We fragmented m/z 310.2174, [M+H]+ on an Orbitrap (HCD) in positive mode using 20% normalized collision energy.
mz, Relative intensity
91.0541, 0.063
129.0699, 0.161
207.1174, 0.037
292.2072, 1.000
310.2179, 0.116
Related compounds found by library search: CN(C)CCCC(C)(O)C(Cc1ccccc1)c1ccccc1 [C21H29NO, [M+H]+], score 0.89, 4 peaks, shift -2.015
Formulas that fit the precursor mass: C13H29ClFN5 (+1.8 ppm), C21H27NO (+2.8 ppm), C11H25F2N7O (+4.1 ppm), C15H29F2NO3 (-4.6 ppm); 7 CHNOPSFCl formulas within 5 ppm
Molecular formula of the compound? C21H27NO
Which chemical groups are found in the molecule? alcohol; tertiary amine; benzene ring; piperidine
Library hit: Diphenidol
Annotation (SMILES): OC(CCCN1CCCCC1)(c1ccccc1)c1ccccc1
